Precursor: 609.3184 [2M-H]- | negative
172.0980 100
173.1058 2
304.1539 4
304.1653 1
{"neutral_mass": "305.1627", "formula": "C17H23NO4", "precursor_ion": "C34H45N2O8-", "fragments": "304.1539 C17H22NO4-; 172.0980 C8H14NO3-", "smiles": "Cc1ccccc1CC(=O)N(CCC(=O)O)C1CCOCC1", "name": "3-[2-(2-methylphenyl)-N-(oxan-4-yl)acetamido]propanoic acid", "instrument": "Bruker timsTOF Pro 2", "collision_energy": "40 eV", "ccs": "249.2"}
